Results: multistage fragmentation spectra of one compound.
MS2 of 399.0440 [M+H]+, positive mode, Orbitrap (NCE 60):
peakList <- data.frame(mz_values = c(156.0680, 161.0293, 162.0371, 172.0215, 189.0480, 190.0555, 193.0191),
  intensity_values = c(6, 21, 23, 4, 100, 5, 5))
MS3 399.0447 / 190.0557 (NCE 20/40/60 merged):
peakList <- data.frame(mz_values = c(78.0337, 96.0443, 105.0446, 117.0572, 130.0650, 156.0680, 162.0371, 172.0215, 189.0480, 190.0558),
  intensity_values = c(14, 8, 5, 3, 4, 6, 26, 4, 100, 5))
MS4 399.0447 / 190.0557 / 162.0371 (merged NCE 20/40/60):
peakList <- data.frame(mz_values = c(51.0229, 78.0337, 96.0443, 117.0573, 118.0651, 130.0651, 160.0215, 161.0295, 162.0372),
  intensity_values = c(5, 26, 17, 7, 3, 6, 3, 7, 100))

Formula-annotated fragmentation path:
C17H14F3N2O2S2+, minus C7H4F3O2S gives C10H10N2S+, minus CH2N gives C9H8NS+
{"formula": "C17H13F3N2O2S2", "smiles": "O=S(=O)(NCc1ccnc(-c2ccsc2)c1)c1ccccc1C(F)(F)F"}
